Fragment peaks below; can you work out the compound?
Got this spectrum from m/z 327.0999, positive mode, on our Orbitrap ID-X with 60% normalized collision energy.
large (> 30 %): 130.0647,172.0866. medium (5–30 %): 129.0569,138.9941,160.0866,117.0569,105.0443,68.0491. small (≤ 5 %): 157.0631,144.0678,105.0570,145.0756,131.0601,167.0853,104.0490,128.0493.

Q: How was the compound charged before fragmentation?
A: [M+H]+
Q: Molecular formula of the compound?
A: C17H15ClN4O
Q: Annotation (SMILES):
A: Cn1nc(-c2ccccn2)cc1CNC(=O)c1cccc(Cl)c1
